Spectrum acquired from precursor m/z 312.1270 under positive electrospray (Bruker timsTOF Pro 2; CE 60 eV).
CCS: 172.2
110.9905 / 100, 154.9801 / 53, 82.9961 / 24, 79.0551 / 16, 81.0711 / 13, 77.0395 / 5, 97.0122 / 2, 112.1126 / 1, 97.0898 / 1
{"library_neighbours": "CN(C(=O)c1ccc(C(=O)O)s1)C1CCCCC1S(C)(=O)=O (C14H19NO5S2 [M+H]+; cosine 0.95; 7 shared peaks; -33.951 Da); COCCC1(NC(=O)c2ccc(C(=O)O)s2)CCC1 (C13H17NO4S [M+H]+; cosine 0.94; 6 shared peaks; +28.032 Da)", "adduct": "[M+H]+", "neutral_mass": "311.1191", "formula": "C15H21NO4S", "precursor_ion": "C15H22NO4S+", "fragments": "154.9801 C6H3O3S+, 110.9905 C5H3OS+, 82.9961 C4H3S+, 81.0711 C6H9+, 79.0551 C6H7+, 77.0395 C6H5+", "smiles": "OC(=O)c1ccc(C(=O)N(C)C2CC(OCC)C2(C)C)s1"}
